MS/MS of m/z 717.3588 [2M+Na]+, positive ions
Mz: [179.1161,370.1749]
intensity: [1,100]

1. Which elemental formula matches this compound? C18H25N3O4
2. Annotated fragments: 370.1749 C18H25N3NaO4+
3. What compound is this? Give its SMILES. CCC(=O)Nc1ccc(O)c(C(=O)NCCN2CCCCCC2=O)c1
4. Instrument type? Bruker timsTOF Pro 2
5. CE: 40 eV
6. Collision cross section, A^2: 253.6
